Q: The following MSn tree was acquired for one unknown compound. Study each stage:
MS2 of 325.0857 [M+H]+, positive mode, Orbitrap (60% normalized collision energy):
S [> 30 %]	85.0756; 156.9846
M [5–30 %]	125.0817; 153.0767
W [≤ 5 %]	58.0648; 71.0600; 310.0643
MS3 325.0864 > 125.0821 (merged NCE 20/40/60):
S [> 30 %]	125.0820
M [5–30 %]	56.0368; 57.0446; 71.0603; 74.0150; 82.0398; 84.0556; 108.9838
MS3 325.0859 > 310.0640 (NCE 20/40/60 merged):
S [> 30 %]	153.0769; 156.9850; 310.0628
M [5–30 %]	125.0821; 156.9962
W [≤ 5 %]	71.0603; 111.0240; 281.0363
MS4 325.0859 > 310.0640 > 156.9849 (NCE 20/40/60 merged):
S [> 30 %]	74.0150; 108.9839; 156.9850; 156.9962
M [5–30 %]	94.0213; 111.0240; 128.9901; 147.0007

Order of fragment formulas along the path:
C14H15ClFN4O2+ -(C9H6ClFO2)-> C5H9N4+
C14H15ClFN4O2+ -(CH3)-> C13H12ClFN4O2+ -(C6H9N4O)-> C7H3ClFO+
- What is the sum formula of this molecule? C14H14ClFN4O2
- Structure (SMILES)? COc1ncc(NC(=O)c2ccc(F)cc2Cl)c(N(C)C)n1
